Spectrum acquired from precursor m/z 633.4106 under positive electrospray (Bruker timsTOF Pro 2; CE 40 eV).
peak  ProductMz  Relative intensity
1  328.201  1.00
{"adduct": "[2M+Na]+", "formula": "C17H27N3O2"}
